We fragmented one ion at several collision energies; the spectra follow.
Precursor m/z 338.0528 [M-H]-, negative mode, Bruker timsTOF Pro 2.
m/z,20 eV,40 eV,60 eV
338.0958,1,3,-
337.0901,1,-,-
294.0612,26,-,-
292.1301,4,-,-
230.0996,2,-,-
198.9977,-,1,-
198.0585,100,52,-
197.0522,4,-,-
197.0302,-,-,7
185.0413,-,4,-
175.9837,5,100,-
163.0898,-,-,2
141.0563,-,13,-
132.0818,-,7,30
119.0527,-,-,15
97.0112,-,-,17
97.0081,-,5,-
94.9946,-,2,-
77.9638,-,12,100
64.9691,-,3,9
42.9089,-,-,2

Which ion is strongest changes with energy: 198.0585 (C9H12NO2S-) at the low end, 77.9638 (NO2S-) at the high end.
Which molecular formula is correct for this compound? C15H17NO4S2. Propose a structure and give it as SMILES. S(=O)(=O)(NCCc1ccc(CC(=O)O)cc1)c1ccc(C)s1.
